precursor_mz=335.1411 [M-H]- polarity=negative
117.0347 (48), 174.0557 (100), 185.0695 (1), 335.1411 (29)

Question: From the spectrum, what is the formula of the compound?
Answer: C20H20N2O3
Question: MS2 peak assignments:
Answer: 174.0557 C10H8NO2-, 117.0347 C8H5O-
Question: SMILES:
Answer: CCC(=O)Nc1ccccc1CN(C)C(=O)c1cc2ccccc2o1
Question: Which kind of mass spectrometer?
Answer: Bruker timsTOF Pro 2
Question: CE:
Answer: 20 eV
Question: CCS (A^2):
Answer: 184.3
